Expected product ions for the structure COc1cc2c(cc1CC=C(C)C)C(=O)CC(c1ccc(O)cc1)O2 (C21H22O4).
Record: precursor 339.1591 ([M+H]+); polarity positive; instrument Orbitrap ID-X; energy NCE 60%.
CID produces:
           mz    norm. int.           Ion
-----------------------------------------
       41.039           168         C3H5+
       69.070           821         C5H9+
       91.054           501         C7H7+
      119.049           975        C8H7O+
      147.044           999       C9H7O2+
      151.039           486       C8H7O3+
      161.060           177      C10H9O2+
      219.102           703     C13H15O3+
